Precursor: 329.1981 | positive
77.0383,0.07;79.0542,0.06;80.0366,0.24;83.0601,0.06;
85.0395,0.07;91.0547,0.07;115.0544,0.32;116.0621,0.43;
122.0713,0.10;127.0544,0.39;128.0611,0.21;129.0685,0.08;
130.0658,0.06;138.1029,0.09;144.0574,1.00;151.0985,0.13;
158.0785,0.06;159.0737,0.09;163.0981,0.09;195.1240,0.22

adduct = [M+H]+
candidate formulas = C9H26FN8O2P (+2.4 ppm), C18H24N4O2 (+2.7 ppm), C12H26F2N4O4 (-4.2 ppm), C10H29ClN8S (-4.9 ppm), C11H21FN10O (+7.4 ppm); 29 CHNOPSFCl formulas within 10 ppm
formula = C18H24N4O2
precursor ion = C18H25N4O2+
smiles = CCc1nnc(N2CC(O)CC2c2cccc(OC)c2)nc1CC
instrument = Bruker timsTOF Pro 2
collision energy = 60 eV
ccs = 180.8
